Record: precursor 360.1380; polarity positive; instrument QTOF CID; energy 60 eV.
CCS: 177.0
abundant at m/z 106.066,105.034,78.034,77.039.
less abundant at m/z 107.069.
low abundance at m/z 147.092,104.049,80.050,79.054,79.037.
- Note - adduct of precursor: [M+H]+
- Exact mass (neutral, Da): 359.1304
- Write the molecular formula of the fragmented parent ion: C18H22N3O3S+
- Assign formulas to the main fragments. 106.066 C7H8N+; 105.034 C7H5O+; 80.050 C5H6N+; 78.034 C5H4N+; 77.039 C6H5+
- How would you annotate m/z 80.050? C5H6N+
- The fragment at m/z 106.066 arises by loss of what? C11H14N2O3S
- Diagnostic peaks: 105.034 = benzoyl; 77.039 = phenyl
- Which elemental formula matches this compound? C18H21N3O3S
- Compute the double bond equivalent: 10
- Can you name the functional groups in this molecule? amide, sulfonamide, benzene ring, pyridine
- Any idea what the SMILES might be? CC(c1ccccn1)N(C)S(=O)(=O)C1CN(C(=O)c2ccccc2)C1
